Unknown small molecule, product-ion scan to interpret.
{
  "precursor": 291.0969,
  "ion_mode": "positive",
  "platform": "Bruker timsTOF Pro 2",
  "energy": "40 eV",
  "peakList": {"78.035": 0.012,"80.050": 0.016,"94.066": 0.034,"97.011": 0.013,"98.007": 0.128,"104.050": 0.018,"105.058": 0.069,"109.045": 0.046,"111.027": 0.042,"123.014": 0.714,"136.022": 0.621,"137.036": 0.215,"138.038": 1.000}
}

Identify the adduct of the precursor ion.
[M+H]+
Which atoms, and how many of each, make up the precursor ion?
C15H16FN2OS+
Which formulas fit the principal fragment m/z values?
138.038 C7H8NS+, 109.045 C7H6F+, 105.058 C7H7N+
Determine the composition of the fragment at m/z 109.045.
C7H6F+
What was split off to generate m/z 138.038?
C8H8FNO
Elemental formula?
C15H15FN2OS
RDBE:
9
What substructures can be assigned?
amide, benzene ring, thiazole, aryl fluoride
Inferred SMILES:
Cc1ccc(F)c(C(=O)NC(c2nccs2)C2CC2)c1
